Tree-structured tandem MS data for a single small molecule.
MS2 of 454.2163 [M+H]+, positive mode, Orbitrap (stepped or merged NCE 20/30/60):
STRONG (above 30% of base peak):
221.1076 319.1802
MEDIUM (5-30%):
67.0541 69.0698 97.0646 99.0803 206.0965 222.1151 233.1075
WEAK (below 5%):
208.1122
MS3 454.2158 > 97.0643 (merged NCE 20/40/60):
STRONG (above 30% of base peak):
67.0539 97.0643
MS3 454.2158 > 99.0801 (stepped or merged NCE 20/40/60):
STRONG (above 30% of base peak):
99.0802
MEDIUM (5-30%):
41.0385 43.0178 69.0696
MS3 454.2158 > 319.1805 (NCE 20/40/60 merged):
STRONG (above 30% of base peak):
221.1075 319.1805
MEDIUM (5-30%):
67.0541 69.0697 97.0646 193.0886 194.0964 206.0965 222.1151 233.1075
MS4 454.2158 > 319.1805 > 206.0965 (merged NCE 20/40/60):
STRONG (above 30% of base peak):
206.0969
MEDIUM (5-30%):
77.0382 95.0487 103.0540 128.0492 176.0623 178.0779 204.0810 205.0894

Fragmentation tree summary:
C25H32N3O3S+ -(C19H23N3O2S)-> C6H9O+
C25H32N3O3S+ -(C19H21N3O2S)-> C6H11O+
C25H32N3O3S+ -(C4H9NO2S)-> C21H23N2O+ -(C6H11NO)-> C15H12N+
{"formula": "C25H31N3O3S", "smiles": "O=S1(=O)CCN(Cc2cc(NCC3CCOCC3)c3[nH]c(-c4ccccc4)cc3c2)CC1"}
